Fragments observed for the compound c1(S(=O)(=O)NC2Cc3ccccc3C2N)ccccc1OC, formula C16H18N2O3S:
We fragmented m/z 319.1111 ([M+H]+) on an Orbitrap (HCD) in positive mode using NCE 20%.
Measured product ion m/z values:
strong (>30%): 130.0652 [C9H8N+] 131.0730 [C9H9N+]
medium (5-30%): 146.0601 171.0113 [C7H7O3S+] 189.0218 302.0850 [C16H16NO3S+]
weak (<5%): 155.0162 [C7H7O2S+] 180.9845
